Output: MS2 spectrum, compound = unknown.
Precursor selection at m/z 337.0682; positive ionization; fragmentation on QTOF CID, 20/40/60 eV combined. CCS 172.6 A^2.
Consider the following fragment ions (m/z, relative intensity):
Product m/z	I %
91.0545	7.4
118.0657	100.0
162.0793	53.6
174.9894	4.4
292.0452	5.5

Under [M+H]+, neutral M equals 337.0682 - 1.0073 = 336.0609 Da.
Mass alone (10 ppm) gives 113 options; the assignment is C15H16N2O3S2, error +2.1 ppm, RDBE 9.
Fragments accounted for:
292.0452 C14H14NO2S2+, loss of formamide (or NH3 + CO) (CH3NO)
174.9894 C6H7O2S2+, loss of C9H10N2O
162.0793 C9H10N2O+, loss of C6H7O2S2
118.0657 C8H8N+, loss of C7H9NO3S2
91.0545 C7H7+, loss of C8H10N2O3S2; benzyl/tropylium
This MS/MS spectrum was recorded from CCc1ccc(S(=O)(=O)N2CC(C(N)=O)c3ccccc32)s1, which has the formula C15H16N2O3S2.
